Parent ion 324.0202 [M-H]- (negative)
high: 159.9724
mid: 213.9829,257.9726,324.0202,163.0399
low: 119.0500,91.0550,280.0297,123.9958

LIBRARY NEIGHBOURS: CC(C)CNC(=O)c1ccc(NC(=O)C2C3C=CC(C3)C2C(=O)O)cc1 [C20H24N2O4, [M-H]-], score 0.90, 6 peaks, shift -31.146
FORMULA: C15H13Cl2NO3
FRAGMENTS: 257.9726 C10H6Cl2NO3-; 213.9829 C9H6Cl2NO-; 163.0399 C9H7O3-; 159.9724 C6H4Cl2N-; 119.0500 C8H7O-
SMILES: O=C(O)C1C2C=CC(C2)C1C(=O)Nc1ccc(Cl)c(Cl)c1
INSTRUMENT: Orbitrap ID-X
COLLISION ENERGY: stepped or merged NCE 20/30/60
